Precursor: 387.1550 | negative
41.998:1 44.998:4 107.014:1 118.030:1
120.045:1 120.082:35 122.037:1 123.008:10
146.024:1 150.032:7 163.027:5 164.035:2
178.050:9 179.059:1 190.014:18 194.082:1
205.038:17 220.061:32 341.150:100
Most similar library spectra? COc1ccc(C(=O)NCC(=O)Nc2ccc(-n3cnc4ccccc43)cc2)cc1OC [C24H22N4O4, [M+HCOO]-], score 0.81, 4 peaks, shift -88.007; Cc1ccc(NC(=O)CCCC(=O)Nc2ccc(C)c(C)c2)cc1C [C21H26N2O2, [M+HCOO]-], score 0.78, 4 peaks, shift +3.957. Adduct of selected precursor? [M+HCOO]-. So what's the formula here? C19H22N2O4. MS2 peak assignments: 341.150 C19H21N2O4-; 220.061 C11H10NO4-; 120.082 C8H10N-. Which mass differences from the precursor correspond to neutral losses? CH2O2 (formic acid from the adduct) to 341.150. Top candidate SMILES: COc1ccc(C(=O)NCC(=O)Nc2cc(C)cc(C)c2)cc1OC. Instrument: Orbitrap ID-X, MSn scans merged into one pseudo-MS2. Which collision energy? NCE 15/20/40/60 merged.
